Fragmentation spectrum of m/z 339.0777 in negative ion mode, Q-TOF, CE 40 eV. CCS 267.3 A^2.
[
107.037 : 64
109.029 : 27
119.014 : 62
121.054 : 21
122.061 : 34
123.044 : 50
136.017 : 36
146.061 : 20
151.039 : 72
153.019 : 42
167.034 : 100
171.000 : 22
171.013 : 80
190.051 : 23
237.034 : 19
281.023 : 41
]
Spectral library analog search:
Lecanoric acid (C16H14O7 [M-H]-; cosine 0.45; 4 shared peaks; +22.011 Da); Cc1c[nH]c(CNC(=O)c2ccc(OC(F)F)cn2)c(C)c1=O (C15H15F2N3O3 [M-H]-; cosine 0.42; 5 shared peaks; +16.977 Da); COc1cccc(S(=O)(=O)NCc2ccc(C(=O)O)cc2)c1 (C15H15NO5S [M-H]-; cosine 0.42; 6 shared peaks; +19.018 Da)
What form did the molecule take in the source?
[M-H]-
Which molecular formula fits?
C13H16N4O5S
Formula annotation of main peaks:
171.013 C7H7O3S-, 151.039 C8H7O3-, 123.044 C7H7O2-, 119.014 C7H3O2-, 107.037 C4H3N4-
Predicted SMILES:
c1cc(C(=O)O)c(OC)cc1S(=O)(=O)NCc1cnnn1CC
